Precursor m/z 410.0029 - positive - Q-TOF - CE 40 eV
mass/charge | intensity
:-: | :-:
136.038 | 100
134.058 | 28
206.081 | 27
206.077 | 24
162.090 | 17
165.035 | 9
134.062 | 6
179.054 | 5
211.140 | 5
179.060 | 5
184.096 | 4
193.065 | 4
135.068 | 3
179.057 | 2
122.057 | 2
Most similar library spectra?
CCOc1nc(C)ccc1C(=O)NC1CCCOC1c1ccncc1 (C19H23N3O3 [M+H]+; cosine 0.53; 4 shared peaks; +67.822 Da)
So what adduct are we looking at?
[M+Na]+
Identify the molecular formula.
C15H18BrNO4S
Proposed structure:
O=C(O)C1CCN(C(=O)CCCS(=O)c2ccc(Br)cc2)C1
